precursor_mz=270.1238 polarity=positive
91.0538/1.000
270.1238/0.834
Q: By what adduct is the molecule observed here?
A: [M+H]+
Q: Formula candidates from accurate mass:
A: C15H15N3O2 (+0.4 ppm), C7H17ClFN7O (-0.7 ppm), C8H15N9S (-2.2 ppm), C7H19N5O4S (+2.8 ppm), C12H16FN3O3 (-3.9 ppm); 9 CHNOPSFCl formulas within 5 ppm
Q: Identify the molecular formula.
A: C15H15N3O2
Q: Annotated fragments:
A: 91.0538 C7H7+
Q: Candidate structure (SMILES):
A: c1ccccc1CNC(=O)c1cc(=O)[nH]c(C2CC2)n1
Q: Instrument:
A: Orbitrap ID-X
Q: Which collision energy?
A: 15% (normalized)
